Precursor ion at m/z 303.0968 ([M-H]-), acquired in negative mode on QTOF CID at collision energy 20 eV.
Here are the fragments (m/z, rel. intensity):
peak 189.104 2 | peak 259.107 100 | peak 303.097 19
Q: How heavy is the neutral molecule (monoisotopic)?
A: 304.1035
Q: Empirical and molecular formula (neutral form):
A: C13H15F3N2O3
Q: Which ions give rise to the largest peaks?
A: 259.107 C12H14F3N2O-
Q: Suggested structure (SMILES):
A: O=C(NC(C(C)CC)C(F)(F)F)c1ccnc(C(=O)O)c1
